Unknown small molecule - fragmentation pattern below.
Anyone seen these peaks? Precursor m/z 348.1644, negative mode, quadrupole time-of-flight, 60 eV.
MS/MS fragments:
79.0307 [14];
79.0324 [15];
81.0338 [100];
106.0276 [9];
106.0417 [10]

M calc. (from [M-H]-): 348.1644 + 1.0073 = 349.1717 Da
Formula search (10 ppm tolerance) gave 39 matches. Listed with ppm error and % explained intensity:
C12H27N7OS2 -0.5 ppm, 100%
C17H21F2N5O +0.7 ppm, 100%
C14H22F3N5O2 -2.5 ppm, 100%
C17H24FN5S -5.6 ppm, 100%
No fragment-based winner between C17H21F2N5O and C12H27N7OS2; C17H21F2N5O is assigned (+0.7 ppm, RDBE 9).
Explained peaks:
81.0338 C5H5O-, loss of C12H15F2N5
79.0307 C4H3N2-, loss of C13H17F2N3O
It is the C17H21F2N5O compound drawn as O=C(Nc1cnn(CC(F)F)c1)NC1CCCN(c2ccccc2)C1.
